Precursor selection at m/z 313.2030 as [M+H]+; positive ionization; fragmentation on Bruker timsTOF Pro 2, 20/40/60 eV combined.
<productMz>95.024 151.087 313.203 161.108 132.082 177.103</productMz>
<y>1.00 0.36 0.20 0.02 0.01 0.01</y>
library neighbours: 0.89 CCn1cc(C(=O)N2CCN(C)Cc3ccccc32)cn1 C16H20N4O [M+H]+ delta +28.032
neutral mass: 312.1950
candidate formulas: C18H24N4O (+2.3 ppm), C14H29FO6 (+2.9 ppm), C17H29ClN2O (-3.6 ppm), C13H24F4N4 (+6.5 ppm), C14H30ClFN2O2 (-7.2 ppm); 20 CHNOPSFCl formulas within 10 ppm
formula: C18H24N4O
precursor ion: C18H25N4O+
smiles: CN1CCN(C(=O)c2cnn(C(C)(C)C)c2)c2ccccc2C1
